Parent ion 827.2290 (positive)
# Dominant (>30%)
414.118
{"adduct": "[2M+H]+", "formula": "C20H14F3N5O2", "fragments": "414.118 C20H15F3N5O2+", "instrument": "Bruker timsTOF Pro 2", "collision_energy": "20 eV", "ccs": "276.8"}
